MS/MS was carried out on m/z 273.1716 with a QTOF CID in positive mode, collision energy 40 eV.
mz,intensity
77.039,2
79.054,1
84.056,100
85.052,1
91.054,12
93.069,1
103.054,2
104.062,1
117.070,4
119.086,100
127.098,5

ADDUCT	[M+H]+
FORMULA	C15H20N4O
SMILES	Cc1ccc(C)c(CC(=O)N(C)Cc2ncnn2C)c1
NAME	2-(2,5-dimethylphenyl)-N-methyl-N-[(1-methyl-1H-1,2,4-triazol-5-yl)methyl]acetamide
